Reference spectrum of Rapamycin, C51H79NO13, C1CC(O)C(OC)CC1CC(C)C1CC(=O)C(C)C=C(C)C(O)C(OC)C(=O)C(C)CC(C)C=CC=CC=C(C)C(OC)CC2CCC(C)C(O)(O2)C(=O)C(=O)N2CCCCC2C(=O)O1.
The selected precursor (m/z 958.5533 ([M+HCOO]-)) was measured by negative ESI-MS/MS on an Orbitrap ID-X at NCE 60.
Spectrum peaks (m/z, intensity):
Dominant, >30%: 69.0341 167.0583. Intermediate, 5-30%: 97.0655 101.0604 121.0654 128.0713 168.0661 225.1496 269.1544.
